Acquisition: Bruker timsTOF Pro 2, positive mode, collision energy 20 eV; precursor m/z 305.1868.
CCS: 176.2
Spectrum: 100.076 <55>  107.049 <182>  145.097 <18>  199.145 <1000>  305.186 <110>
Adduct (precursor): [M+H]+. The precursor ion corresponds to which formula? C17H25N2O3+. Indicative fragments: 107.049 = hydroxybenzyl, 100.076 = methylene-morpholinium. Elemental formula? C17H24N2O3. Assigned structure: CN1CCOC(C(=O)N(Cc2ccc(O)cc2)CC2CC2)C1.
